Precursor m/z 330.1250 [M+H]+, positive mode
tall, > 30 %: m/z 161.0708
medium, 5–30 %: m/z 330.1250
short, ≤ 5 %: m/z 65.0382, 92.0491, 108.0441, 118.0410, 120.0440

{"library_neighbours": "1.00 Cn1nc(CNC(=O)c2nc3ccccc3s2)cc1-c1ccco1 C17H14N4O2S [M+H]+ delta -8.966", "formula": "C17H16FN3O3", "fragments": "161.0708 C9H9N2O+; 120.0440 C7H6NO+", "smiles": "Cn1nc(CNC(=O)COc2ccccc2F)cc1-c1ccco1", "instrument": "Orbitrap ID-X", "collision_energy": "merged NCE 20/30/60"}
